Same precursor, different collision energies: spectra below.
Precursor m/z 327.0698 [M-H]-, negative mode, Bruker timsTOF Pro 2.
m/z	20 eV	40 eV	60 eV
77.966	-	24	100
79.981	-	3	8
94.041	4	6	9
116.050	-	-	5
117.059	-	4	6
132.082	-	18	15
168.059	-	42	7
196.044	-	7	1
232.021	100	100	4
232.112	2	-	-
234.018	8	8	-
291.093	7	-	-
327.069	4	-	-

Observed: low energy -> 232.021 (C9H11ClNO2S-) base peak; high energy -> 77.966 (NO2S-) base peak.
Main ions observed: 232.021 C9H11ClNO2S-; 77.966 NO2S-
What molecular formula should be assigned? C13H17ClN4O2S
Enter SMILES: CC(C)c1ccc(Cl)c(S(=O)(=O)NC(C)c2nc[nH]n2)c1
